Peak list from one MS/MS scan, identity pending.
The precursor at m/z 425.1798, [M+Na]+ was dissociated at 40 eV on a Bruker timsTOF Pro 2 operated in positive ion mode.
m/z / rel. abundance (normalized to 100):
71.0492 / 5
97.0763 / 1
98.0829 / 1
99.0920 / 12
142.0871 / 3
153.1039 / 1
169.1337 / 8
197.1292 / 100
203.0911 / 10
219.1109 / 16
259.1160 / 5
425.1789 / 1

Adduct [M+Na]+ -> M = 425.1798 - 22.9892 = 402.1906 Da
102 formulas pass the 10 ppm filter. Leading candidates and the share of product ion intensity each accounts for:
C16H22F4N8 +0.6 ppm, 100%
C20H26N4O5 +0.6 ppm, 100%
C17H27FN4O6 -2.2 ppm, 100%
C15H27ClN8O3 +2.8 ppm, 100%
C20H26N4O5 or C16H22F4N8? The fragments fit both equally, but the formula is C20H26N4O5 (+0.6 ppm, RDBE 10).
What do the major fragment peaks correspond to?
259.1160 C11H16N4NaO2+, loss of C9H10O3
219.1109 C10H16N2NaO2+, loss of C10H10N2O3
197.1292 C10H17N2O2+, loss of C10H9N2NaO3
169.1337 C9H17N2O+, loss of C11H9N2NaO4
142.0871 C7H12NO2+, loss of C13H14N3NaO3
99.0920 C5H11N2+, loss of C15H15N2NaO5
71.0492 C4H7O+, loss of C16H19N4NaO4
The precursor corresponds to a C20H26N4O5 species with structure COc1ccc(OCc2noc(CN3CCN(C(=O)C4CCCO4)CC3)n2)cc1.
